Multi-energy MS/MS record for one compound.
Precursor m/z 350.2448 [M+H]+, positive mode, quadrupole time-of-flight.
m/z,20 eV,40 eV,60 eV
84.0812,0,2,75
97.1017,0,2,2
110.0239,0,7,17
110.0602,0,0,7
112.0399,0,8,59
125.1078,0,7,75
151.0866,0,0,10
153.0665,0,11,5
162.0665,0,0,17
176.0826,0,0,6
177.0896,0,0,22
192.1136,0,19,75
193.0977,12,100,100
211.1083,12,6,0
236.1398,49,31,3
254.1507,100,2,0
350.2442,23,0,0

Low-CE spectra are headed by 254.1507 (C12H20N3O3+); high-CE spectra are headed by 193.0977 (C10H13N2O2+).
Give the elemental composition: C19H31N3O3
Structure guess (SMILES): C1(C)CCCCC1OCCNC(=O)c1c(C)nc(C(C)(C)C)[nH]c1=O
